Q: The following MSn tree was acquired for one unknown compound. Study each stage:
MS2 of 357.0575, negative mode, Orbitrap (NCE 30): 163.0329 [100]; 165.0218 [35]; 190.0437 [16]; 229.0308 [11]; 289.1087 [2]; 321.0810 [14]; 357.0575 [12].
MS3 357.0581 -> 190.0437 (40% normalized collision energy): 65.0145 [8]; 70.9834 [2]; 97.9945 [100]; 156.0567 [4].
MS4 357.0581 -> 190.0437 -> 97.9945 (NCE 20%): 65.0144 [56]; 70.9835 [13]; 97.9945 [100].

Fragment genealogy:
C17H14ClN4OS- -(C8H6ClNO)-> C9H8N3S- -(C6H6N)-> C3H2N2S-
1. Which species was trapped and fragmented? [M-H]-
2. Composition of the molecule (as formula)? C17H15ClN4OS
3. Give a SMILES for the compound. Cc1ccnc(Nc2ncc(C(=O)Nc3c(C)cccc3Cl)s2)c1
